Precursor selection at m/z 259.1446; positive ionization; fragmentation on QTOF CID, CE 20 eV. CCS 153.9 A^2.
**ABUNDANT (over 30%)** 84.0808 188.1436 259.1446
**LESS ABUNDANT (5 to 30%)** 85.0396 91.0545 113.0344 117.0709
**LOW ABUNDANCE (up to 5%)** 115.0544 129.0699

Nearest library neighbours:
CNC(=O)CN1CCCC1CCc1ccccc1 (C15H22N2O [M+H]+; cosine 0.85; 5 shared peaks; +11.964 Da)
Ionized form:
[M+H-NH3]+
Formula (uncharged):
C15H21N3O2
MS2 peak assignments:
188.1436 C13H18N+; 91.0545 C7H7+; 84.0808 C5H10N+
Functional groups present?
amide; imide; tertiary amine; urea; benzene ring; pyrrolidine
SMILES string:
NC(=O)NC(=O)CN1CCCC1CCc1ccccc1
Identify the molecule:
{2-[2-(2-phenylethyl)pyrrolidin-1-yl]acetyl}urea
